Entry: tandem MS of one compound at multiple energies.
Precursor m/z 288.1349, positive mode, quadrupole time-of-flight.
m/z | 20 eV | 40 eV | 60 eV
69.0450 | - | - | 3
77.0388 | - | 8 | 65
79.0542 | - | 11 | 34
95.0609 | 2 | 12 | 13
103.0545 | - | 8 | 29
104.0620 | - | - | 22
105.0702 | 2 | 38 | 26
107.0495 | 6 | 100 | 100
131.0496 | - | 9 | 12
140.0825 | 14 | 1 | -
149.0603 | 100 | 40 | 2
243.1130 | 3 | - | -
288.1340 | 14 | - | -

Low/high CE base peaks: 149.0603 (C9H9O2+) / 107.0495 (C7H7O+).
1. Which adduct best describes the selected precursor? [M+H]+
2. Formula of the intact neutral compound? C15H17N3O3
3. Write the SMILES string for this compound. c1(CC(=O)O)ccc(CNC(=O)C(C)n2cccn2)cc1
